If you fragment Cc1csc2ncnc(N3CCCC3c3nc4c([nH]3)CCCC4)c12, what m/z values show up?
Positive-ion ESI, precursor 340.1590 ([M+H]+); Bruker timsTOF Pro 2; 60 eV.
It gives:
77.039:99 79.055:185 96.082:125 132.069:253[C8H8N2+] 147.092:717[C9H11N2+] 160.100:288[C10H12N2+] 175.123:999[C11H15N2+]
Ion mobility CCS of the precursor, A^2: 183.3
